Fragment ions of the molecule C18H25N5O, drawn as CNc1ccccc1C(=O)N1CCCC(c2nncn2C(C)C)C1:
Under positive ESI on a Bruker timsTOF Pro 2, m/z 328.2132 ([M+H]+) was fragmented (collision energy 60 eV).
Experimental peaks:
MID-SIZE PEAKS (5–30 %): 79.055; 153.114
BIG PEAKS (> 30 %): 77.039; 91.055; 106.066; 116.050; 124.088; 134.061
